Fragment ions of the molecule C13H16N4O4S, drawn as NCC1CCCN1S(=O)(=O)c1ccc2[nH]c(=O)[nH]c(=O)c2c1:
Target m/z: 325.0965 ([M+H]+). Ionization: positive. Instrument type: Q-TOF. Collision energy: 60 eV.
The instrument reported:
HIGH (>30%) at m/z 106.0291	161.0354 [C8H5N2O2+]	105.0454.
MID (5-30%) at m/z 134.0244	133.0405 [C7H5N2O+]	84.0811 [C5H10N+]	78.0341	90.0342.
LOW (<5%) at m/z 82.0660 [C5H8N+]	177.0313	143.0252 [C8H3N2O+].
